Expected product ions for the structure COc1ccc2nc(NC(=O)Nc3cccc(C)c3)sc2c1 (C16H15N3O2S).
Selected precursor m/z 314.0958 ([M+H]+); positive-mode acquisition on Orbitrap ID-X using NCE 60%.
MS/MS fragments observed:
strong (>30%): 166.019 181.043
medium (5-30%): 138.024 207.022
weak (<5%): 108.080 150.024 154.032 191.999
